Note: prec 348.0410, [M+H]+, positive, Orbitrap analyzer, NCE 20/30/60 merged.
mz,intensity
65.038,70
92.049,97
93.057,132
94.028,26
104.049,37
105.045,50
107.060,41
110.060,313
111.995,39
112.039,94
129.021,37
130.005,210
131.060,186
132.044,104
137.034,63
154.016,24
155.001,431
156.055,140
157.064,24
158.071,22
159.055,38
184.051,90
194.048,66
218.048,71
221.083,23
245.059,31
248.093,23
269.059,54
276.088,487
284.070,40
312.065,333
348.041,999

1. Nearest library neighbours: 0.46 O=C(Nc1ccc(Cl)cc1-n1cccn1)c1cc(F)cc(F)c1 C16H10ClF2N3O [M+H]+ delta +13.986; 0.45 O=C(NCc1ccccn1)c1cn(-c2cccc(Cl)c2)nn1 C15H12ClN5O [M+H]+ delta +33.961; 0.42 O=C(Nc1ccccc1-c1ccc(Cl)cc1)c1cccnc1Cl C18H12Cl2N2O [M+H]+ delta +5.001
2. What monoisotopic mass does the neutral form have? 347.0341
3. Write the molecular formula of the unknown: C15H11Cl2N5O
4. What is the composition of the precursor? C15H12Cl2N5O+
5. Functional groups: pyridine; aryl chloride
6. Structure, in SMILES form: O=c1c(Cl)c(NCc2ccccn2)cnn1-c1cccc(Cl)n1
